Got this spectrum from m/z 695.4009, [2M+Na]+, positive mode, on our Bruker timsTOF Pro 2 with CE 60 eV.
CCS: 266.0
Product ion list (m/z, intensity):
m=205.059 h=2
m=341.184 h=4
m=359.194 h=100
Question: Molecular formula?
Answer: C18H28N2O4
Question: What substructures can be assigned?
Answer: amide, alcohol, furan
Question: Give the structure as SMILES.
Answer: Cc1occc1C(=O)NCC(=O)NC1(CO)CC(C)CC(C)(C)C1
